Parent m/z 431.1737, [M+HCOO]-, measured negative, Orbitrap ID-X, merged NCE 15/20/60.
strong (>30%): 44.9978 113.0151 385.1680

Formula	C20H23FN4O3
Groups	methoxy, urea, benzene ring, pyrrolidine, pyrimidine, aryl fluoride
Smiles	COc1cccc(NC(=O)N2CC3CCCC3(COc3ncc(F)cn3)C2)c1
